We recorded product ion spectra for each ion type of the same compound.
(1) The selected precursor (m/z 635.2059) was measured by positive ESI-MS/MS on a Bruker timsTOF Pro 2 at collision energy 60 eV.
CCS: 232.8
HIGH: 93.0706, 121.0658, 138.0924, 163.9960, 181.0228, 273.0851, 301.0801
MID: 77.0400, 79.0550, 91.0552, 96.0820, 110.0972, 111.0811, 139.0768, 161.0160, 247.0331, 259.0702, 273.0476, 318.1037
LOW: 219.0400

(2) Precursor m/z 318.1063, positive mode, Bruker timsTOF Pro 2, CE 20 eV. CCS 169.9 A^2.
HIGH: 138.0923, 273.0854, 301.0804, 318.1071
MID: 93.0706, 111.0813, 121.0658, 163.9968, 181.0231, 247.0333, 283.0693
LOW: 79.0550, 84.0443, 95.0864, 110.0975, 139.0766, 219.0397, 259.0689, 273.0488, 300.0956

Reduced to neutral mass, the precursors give 317.0993 from 635.2059 as [2M+H]+, 317.0990 from 318.1063 as [M+H]+.
- Formula: C13H14F3N3O3
- Assign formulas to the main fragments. from the [2M+H]+ precursor, 273.0476 C11H8F3N2O3+; 161.0160 C5H3F2N2O2+; 111.0811 C7H11O+; 110.0972 C7H12N+; 96.0820 C6H10N+
- Candidate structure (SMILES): O=C1CCC(NC(=O)c2ncoc2C(F)(F)F)C(C2CC2)N1
- Molecule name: N-[(2S,3R)-2-cyclopropyl-6-oxopiperidin-3-yl]-5-(trifluoromethyl)-1,3-oxazole-4-carboxamide
